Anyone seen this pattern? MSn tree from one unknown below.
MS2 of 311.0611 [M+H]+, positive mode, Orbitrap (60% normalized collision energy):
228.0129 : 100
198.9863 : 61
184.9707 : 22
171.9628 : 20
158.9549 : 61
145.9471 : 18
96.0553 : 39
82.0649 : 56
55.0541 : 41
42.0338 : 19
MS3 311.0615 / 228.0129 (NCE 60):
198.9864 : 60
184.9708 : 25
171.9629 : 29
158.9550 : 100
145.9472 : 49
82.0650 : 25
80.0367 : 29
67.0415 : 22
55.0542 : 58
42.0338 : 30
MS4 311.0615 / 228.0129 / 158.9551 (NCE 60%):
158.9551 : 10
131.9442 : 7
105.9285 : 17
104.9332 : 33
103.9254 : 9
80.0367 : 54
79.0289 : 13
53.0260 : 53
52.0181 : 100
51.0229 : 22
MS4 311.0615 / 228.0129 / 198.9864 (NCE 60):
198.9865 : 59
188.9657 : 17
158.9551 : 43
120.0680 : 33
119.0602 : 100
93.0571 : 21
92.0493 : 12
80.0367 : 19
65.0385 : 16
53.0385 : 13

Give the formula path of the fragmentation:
C11H16BrN6+, minus C3H5N3 gives C8H11BrN3+, minus C4H7N gives C4H4BrN2+
C11H16BrN6+, minus C3H5N3 gives C8H11BrN3+, minus CH3N gives C7H8BrN2+
formula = C11H15BrN6
smiles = Cn1ncnc1CN1CC(Cn2cc(Br)cn2)C1
